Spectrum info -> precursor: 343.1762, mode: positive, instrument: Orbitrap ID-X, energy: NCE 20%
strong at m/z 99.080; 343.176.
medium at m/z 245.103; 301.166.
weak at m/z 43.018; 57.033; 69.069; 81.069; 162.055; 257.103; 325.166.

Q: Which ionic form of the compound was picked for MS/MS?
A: [M+H]+
Q: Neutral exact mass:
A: 342.1692
Q: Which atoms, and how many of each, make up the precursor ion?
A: C18H23N4O3+
Q: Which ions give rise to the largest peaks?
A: 301.166 C16H21N4O2+; 245.103 C12H13N4O2+; 99.080 C6H11O+
Q: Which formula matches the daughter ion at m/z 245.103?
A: C12H13N4O2+
Q: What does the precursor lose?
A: C2H2O (ketene) to 301.166
Q: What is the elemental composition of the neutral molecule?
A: C18H22N4O3
Q: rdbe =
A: 10
Q: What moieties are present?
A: amide, benzene ring, pyrazole
Q: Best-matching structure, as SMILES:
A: CC(=O)Nc1ccc(C(=O)Nc2cnn(CC3CCOCC3)c2)cc1
